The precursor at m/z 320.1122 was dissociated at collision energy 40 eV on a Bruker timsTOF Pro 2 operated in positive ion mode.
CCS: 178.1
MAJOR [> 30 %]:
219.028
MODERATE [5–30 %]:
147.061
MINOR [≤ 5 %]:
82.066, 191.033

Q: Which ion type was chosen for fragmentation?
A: [M+H]+
Q: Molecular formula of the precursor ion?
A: C17H19FNO2S+
Q: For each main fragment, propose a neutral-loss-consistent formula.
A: 219.028 C12H8FOS+
Q: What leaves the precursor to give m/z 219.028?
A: C5H11NO
Q: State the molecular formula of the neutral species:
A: C17H18FNO2S
Q: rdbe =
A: 9
Q: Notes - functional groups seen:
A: amide; alcohol; benzene ring; pyrrolidine; thiophene; aryl fluoride
Q: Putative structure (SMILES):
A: Cc1sc(C(=O)N2CCC(C)(O)C2)cc1-c1ccc(F)cc1
